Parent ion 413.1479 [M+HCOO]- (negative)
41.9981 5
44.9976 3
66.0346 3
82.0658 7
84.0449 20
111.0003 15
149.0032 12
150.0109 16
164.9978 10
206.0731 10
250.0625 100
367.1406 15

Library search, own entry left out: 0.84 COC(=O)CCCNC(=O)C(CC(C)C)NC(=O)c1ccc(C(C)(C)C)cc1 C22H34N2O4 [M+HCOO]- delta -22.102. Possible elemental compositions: C18H25ClN2O4 (-1.6 ppm), C18H31Cl2FS (-2.9 ppm), C18H28Cl2F2O (+3.2 ppm); 39 CHNOPSFCl formulas within 5 ppm. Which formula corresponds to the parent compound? C18H25ClN2O4. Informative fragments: 41.9981 = cyanate. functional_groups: ester; amide; methoxy; benzene ring; aryl chloride. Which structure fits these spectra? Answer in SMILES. COC(=O)CCCNC(=O)C(CC(C)C)NC(=O)c1ccc(Cl)cc1. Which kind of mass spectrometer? Orbitrap ID-X, MSn scans merged into one pseudo-MS2. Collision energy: merged NCE 15/20/40/60.
